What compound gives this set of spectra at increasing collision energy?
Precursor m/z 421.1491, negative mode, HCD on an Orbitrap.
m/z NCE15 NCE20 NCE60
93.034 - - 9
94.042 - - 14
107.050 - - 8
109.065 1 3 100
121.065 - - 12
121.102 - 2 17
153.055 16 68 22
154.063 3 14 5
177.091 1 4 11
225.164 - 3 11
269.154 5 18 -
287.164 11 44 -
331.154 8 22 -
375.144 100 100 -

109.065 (C7H9O-) becomes the base peak at high energy, while 375.144 (C20H23O7-) holds that role at low energy.
1. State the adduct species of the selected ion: [M+HCOO]-
2. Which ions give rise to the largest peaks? 375.144 C20H23O7-, 331.154 C19H23O5-, 287.164 C18H23O3-, 269.154 C18H21O2-, 177.091 C11H13O2-, 154.063 C8H10O3-, 153.055 C8H9O3-, 121.102 C9H13-
3. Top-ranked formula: C20H24O7
4. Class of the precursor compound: Lipids and lipid-like molecules / Prenol lipids
5. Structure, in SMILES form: CC(=CC=CC1(C)OC(=O)C23CC=C(C(=O)O)CCC2(O)C1CC3)C(=O)O
6. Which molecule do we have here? Demethoxydeacetoxypseudolaric acid b
